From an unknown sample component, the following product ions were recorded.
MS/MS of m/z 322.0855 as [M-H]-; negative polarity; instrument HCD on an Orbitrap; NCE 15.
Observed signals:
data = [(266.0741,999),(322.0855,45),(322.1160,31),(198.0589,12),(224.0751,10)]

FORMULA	C17H14ClN5
SMILES	Cc1ccc(C2C=C(c3ccc(Cl)cc3)Nc3nnnn32)cc1
